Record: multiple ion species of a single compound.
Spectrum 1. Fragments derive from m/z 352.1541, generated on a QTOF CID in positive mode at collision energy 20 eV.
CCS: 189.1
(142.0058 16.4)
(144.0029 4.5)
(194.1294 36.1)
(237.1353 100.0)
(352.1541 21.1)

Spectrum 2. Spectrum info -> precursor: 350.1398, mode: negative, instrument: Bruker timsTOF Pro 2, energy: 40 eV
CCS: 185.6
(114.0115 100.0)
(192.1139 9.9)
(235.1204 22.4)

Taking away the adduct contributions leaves 351.1468 from 352.1541 as [M+H]+; 351.1471 from 350.1398 as [M-H]-.
Assigned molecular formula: C16H22ClN5O2. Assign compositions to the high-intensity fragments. from the [M+H]+ precursor, 237.1353 C11H17N4O2+, 194.1294 C10H16N3O+, 142.0058 C6H5ClNO+. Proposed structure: [nH]1nc(CC2CCCCC2NC(=O)c2cc(Cl)cn2C)n(C)c1=O.
